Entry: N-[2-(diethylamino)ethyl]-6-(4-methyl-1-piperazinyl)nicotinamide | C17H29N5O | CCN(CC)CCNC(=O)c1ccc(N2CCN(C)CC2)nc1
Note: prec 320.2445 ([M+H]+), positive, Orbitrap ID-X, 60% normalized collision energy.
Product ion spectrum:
strong [> 30 %] | 204.113, 247.156
medium [5–30 %] | 55.054, 98.084, 106.029, 139.062, 147.055, 190.098
weak [≤ 5 %] | 98.096, 111.066, 119.060, 135.092, 149.071
